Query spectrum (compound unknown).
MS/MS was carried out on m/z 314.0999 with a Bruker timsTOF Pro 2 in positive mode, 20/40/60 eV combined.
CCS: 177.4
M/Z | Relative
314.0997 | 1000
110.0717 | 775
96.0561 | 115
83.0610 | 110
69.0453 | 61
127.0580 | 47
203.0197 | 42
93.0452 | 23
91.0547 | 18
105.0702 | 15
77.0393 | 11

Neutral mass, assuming [M+H]+: 314.0999 - 1.0073 = 313.0926 Da.
50 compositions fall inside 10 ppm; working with C13H19N3O2S2 (+2.4 ppm; RDBE 6).
Main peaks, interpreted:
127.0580 C7H11S+, loss of C6H9N3O2S
110.0717 C5H8N3+, loss of C8H12O2S2
96.0561 C4H6N3+, loss of C9H14O2S2
83.0610 C4H7N2+, loss of C9H13NO2S2
69.0453 C3H5N2+, loss of C10H15NO2S2
Fragment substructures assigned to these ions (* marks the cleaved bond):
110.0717 *N(C)c1cnn(C)c1
83.0610 *c1cnn(C)c1
69.0453 *c1cnn(*)c1
Structure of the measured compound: 5-tert-butyl-N-methyl-N-(1-methyl-1H-pyrazol-4-yl)thiophene-2-sulfonamide, C13H19N3O2S2, CN(c1cnn(C)c1)S(=O)(=O)c1ccc(C(C)(C)C)s1.
